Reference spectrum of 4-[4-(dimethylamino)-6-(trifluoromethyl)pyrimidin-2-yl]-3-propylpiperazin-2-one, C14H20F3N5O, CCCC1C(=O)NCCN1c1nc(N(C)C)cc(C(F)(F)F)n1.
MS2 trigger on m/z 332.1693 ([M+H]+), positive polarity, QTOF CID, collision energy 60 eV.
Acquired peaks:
High [above 30% of base peak]: 161.0326 [C6H4F3N2+], 165.0637, 233.1011 [C9H12F3N4+]
Mid [5-30%]: 81.0450 [C4H5N2+], 115.0666, 134.0214, 138.0528, 143.0421, 145.0571, 150.0420, 163.0467, 168.0366 [C7H4F2N3+], 169.0446, 170.0527 [C7H6F2N3+], 172.0689, 190.0589 [C7H7F3N3+], 198.0717, 207.0850 [C7H10F3N4+], 213.0948 [C9H11F2N4+], 217.0693 [C8H8F3N4+]
Ion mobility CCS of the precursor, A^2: 174.3
